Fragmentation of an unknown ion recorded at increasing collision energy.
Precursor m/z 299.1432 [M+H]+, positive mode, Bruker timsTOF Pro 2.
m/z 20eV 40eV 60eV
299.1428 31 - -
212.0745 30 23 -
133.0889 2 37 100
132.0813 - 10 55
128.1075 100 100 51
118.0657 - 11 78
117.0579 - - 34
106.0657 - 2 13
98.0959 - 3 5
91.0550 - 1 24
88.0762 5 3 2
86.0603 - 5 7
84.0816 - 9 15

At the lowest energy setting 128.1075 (C7H14NO+) is the base peak; at the highest, 133.0889 (C9H11N+) is.
formula	C14H22N2O3S
smiles	CC(CN1CCOCC1)Nc1ccc(S(C)(=O)=O)cc1
